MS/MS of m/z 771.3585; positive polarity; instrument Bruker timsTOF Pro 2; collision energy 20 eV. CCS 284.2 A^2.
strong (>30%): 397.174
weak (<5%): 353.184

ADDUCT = [2M+Na]+
NEUTRAL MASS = 374.1842
FORMULA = C20H26N2O5
FRAGMENTS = 397.174 C20H26N2NaO5+
SMILES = CCOc1ccc(C(=O)N2CCC(NC(=O)C3(C(=O)O)CCC3)CC2)cc1
NAME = 1-{[1-(4-ethoxybenzoyl)piperidin-4-yl]carbamoyl}cyclobutane-1-carboxylic acid
